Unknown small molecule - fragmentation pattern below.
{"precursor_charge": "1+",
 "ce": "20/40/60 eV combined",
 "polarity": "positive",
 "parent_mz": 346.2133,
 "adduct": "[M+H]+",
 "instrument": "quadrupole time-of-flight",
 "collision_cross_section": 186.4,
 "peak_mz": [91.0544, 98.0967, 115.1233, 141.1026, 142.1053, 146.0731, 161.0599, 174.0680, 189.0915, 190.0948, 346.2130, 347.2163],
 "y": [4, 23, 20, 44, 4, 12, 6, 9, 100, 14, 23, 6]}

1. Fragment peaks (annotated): 189.0915 C12H13O2+; 141.1026 C7H13N2O+; 98.0967 C6H12N+
2. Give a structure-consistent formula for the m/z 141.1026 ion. C7H13N2O+
3. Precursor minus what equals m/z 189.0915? C7H15N3O
4. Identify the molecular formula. C19H27N3O3
5. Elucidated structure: COc1ccc2oc(C(C)NC(=O)NC3CCN(C)CC3)c(C)c2c1
